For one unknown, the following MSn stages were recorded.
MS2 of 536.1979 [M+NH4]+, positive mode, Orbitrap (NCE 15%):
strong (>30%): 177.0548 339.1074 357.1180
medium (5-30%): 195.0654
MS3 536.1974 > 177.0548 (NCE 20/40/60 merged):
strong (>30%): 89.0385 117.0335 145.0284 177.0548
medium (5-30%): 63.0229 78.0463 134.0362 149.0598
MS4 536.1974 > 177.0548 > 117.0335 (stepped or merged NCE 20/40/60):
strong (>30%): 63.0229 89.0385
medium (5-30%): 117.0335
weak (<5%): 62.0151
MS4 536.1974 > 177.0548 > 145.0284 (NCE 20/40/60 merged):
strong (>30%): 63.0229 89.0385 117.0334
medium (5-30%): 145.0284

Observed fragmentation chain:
C22H34NO14+ -(C12H25NO11)-> C10H9O3+ -(C2H4O2)-> C8H5O+
C22H34NO14+ -(C12H25NO11)-> C10H9O3+ -(CH4O)-> C9H5O2+
formula	C22H30O14
class	Phenylpropanoids and polyketides > Cinnamic acids and derivatives > Hydroxycinnamic acids and derivatives
smiles	COc1cc(C=CC(=O)OCC2OC(OC3(CO)OC(CO)C(O)C3O)C(O)C(O)C2O)ccc1O
name	Arillatose B
